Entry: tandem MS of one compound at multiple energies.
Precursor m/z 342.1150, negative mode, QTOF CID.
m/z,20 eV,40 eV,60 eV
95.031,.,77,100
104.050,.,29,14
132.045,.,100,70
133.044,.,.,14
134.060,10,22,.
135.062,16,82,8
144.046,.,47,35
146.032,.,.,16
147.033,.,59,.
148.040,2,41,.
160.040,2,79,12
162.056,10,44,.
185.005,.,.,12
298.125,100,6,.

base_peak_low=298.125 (C18H17FNO2-); base_peak_high=95.031 (C6H4F-)
What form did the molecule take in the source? [M-H]-. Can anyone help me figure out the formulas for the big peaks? 298.125 C18H17FNO2-; 162.056 C9H8NO2-; 160.040 C9H6NO2-; 148.040 C8H6NO2-; 147.033 C8H5NO2-; 144.046 C9H6NO-; 135.062 C9H8F-; 134.060 C8H8NO-. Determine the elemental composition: C19H18FNO4. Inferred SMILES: COc1cc(CNC(=O)C2(c3ccc(F)cc3)CC2)ccc1C(=O)O.
